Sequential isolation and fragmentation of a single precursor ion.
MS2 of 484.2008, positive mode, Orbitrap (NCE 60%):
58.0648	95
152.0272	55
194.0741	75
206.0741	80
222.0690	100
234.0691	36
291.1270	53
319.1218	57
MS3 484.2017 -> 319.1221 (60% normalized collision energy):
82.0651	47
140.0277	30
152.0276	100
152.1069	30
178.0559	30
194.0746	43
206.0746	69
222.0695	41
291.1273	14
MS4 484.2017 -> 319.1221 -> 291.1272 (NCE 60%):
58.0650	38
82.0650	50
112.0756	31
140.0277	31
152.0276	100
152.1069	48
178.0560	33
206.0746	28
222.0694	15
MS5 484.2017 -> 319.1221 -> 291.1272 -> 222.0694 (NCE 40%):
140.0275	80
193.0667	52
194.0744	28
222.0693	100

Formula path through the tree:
C24H30N5O4S+ -(C9H11NO2)-> C15H19N4O2S+ -(CO)-> C14H19N4OS+ -(C4H7N)-> C10H12N3OS+
adduct: [M+H]+
formula: C24H29N5O4S
smiles: CCOC(=O)c1ccc(NC(=O)CSc2cc(N3CCC(C(=O)NC4CC4)CC3)ncn2)cc1
name: ETHYL 4-[2-({6-[4-(CYCLOPROPYLCARBAMOYL)PIPERIDIN-1-YL]PYRIMIDIN-4-YL}SULFANYL)ACETAMIDO]BENZOATE
